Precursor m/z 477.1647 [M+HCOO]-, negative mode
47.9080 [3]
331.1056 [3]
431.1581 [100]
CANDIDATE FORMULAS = C18H29FN4O3S2 (0.0 ppm), C19H33N2O3PS2 (-1.2 ppm), C20H24F4N2O4 (-1.7 ppm), C16H30ClFN2O8 (-2.3 ppm), C21H20F4N6 (-4.8 ppm); 94 CHNOPSFCl formulas within 5 ppm
FORMULA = C20H24F4N2O4
SMILES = CC(C)(C)OC(=O)N1CCC(C(=O)NCC(=O)c2ccc(F)c(C(F)(F)F)c2)CC1
INSTRUMENT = Orbitrap ID-X
COLLISION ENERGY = NCE 20
